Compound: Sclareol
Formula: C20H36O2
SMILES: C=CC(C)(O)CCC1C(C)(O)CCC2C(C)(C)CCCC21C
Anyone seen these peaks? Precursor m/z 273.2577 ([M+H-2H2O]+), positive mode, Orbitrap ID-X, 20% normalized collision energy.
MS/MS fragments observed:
mass/charge | abundance
---: | ---:
109.101 | 21
123.117 | 16
135.117 | 23
137.133 | 17
149.133 | 49
163.148 | 100
191.180 | 29
273.258 | 86
